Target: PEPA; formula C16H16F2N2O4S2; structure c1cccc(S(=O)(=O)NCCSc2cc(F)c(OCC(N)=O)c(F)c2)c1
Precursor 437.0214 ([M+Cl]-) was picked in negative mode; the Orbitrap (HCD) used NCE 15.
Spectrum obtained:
# MAJOR [above 30% of base peak]
218.0088 401.0430
# MODERATE [5-30%]
198.0026 381.0368
